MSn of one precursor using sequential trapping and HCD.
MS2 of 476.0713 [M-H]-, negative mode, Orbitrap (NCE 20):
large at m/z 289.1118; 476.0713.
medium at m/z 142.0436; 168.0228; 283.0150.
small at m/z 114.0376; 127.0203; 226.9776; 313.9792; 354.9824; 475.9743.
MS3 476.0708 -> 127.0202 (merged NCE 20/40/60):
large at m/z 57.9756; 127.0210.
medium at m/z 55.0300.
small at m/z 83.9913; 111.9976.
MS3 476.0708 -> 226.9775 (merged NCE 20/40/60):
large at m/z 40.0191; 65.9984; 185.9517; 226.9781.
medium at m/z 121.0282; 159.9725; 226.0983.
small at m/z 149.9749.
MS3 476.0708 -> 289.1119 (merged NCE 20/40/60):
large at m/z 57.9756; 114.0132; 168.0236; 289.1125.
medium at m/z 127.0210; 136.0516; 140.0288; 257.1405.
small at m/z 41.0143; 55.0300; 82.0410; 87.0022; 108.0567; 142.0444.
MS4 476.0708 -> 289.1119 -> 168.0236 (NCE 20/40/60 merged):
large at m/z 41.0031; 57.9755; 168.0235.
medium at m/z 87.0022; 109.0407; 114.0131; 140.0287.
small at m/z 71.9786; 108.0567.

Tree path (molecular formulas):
C21H20Cl2N5O2S- -(C17H15Cl2N2O2)-> C4H5N3S-
1. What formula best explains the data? C21H21Cl2N5O2S
2. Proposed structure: CC(NC(=O)CSc1nnc(CC(=O)Nc2ccc(Cl)c(Cl)c2)n1C)c1ccccc1
